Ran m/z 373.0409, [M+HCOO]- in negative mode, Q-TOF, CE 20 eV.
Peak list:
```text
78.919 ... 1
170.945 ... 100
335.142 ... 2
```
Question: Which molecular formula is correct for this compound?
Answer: C13H17BrN2O3
Question: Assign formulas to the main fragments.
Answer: 170.945 C6H4BrO-
Question: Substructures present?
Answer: amide, benzene ring, aryl bromide
Question: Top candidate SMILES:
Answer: CC(=O)NCC(=O)NCC(C)Oc1ccccc1Br
